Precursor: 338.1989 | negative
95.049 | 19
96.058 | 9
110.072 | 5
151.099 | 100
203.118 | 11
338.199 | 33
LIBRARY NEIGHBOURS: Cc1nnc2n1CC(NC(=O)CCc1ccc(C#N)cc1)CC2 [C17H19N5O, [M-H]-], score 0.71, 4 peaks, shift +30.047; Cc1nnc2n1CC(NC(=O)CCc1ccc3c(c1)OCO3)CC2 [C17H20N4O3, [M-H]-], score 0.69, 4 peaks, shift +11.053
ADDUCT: [M-H]-
NEUTRAL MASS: 339.2059
FORMULA: C19H25N5O
FRAGMENTS: 203.118 C12H15N2O-, 151.099 C7H11N4-, 110.072 C5H8N3-, 96.058 C4H6N3-, 95.049 C6H7O-
RDBE: 10
SMILES: Cc1nc2n(n1)CC(NC(=O)NCC1(C)Cc3ccccc3C1)CC2
INSTRUMENT: Bruker timsTOF Pro 2
COLLISION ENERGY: stepped 20/40/60 eV
CCS: 191.9
